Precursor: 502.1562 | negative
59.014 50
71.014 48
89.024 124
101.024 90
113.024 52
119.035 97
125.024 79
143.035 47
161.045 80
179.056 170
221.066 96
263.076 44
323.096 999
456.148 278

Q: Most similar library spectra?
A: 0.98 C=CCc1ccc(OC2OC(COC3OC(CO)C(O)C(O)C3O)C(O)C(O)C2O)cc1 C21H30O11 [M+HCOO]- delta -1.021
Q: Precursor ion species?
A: [M+HCOO]-
Q: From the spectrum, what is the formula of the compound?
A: C20H27NO11
Q: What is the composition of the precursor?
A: C21H28NO13-
Q: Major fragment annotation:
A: 221.066 C8H13O7-; 179.056 C6H11O6-; 119.035 C4H7O4-; 101.024 C4H5O3-; 89.024 C3H5O3-
Q: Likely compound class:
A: Organooxygen compounds / Carbohydrates and carbohydrate conjugates
Q: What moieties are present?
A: alcohol; nitrile; glycoside; benzene ring
Q: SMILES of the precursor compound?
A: N#CC(OC1OC(COC2OC(CO)C(O)C(O)C2O)C(O)C(O)C1O)c1ccccc1
Q: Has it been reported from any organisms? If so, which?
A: Prunus armeniaca, Prunus persica, Prunus domestica and others
Q: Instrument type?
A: Orbitrap ID-X
Q: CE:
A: NCE 20%
